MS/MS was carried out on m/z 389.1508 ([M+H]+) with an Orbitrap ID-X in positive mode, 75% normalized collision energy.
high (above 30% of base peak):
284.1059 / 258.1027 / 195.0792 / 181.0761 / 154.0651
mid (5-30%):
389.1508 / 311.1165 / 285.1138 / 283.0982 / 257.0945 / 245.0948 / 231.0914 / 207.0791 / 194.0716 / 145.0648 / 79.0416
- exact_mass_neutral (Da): 388.1436
- Which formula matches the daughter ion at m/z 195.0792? C12H9N3+
- Neutral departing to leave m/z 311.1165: C5H4N
- Neutral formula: C24H16N6
- What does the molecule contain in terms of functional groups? benzene ring, pyridine, imidazole
- Which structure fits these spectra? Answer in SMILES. n1c(-c2ccncc2)[nH]c2cc(-c3ccc4nc(-c5ccncc5)[nH]c4c3)ccc12
- Identified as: Ridinilazole
